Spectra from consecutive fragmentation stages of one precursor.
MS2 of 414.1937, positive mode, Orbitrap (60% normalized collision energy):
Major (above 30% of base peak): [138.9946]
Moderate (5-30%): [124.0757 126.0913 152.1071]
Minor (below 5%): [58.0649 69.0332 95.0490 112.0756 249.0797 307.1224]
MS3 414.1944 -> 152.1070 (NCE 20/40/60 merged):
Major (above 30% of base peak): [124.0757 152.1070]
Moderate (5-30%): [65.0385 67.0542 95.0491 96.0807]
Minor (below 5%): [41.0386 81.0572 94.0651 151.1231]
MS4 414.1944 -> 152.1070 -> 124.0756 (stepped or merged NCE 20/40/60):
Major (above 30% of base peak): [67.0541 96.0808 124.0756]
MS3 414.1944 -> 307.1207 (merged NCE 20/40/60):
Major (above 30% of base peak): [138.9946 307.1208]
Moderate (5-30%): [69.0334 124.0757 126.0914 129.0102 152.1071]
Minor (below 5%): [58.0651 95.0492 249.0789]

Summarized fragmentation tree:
C23H29ClN3O2+ -(C14H15ClN2O)-> C9H14NO+ -(C2H4)-> C7H10NO+
C23H29ClN3O2+ -(C7H9N)-> C16H20ClN2O2+
ADDUCT	[M+H]+
FORMULA	C23H28ClN3O2
NAME	1-(3-chlorobenzoyl)-N-{3-[methyl(phenyl)amino]propyl}piperidine-3-carboxamide
SMILES	CN(CCCNC(=O)C1CCCN(C(=O)c2cccc(Cl)c2)C1)c1ccccc1
